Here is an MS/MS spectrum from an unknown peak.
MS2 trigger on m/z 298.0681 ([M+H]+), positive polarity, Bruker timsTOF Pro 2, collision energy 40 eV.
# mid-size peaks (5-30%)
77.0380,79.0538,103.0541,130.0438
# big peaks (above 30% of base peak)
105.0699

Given [M+H]+, one obtains M = 298.0681 - 1.0073 = 297.0608 Da.
54 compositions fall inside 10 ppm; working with C12H15N3O2S2 (+0.9 ppm; RDBE 7).
Fragment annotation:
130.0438 C4H8N3S+, loss of C8H8O2S
105.0699 C8H9+, loss of C4H7N3O2S2
103.0541 C8H7+, loss of C4H9N3O2S2
79.0538 C6H7+, loss of C6H9N3O2S2
77.0380 C6H5+, loss of C6H11N3O2S2; phenyl
Spectrum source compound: CCc1nnc(NS(=O)(=O)Cc2ccccc2C)s1, C12H15N3O2S2.
